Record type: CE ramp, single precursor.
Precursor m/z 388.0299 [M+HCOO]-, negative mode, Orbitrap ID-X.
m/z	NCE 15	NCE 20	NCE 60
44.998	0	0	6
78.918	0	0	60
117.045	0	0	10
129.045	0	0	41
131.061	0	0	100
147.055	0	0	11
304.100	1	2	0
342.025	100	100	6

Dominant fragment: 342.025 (C16H13BrN3O-) at low energy, 131.061 (C8H7N2-) at high energy.
- Annotate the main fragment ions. 342.025 C16H13BrN3O-, 131.061 C8H7N2-, 129.045 C8H5N2-, 117.045 C7H5N2-, 78.918 Br-
- Which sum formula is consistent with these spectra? C16H14BrN3O
- Structure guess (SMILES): O=C(Cc1c[nH]c2ncccc12)NCc1cccc(Br)c1
- What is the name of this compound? N-[(3-BROMOPHENYL)METHYL]-2-{1H-PYRROLO[2,3-B]PYRIDIN-3-YL}ACETAMIDE
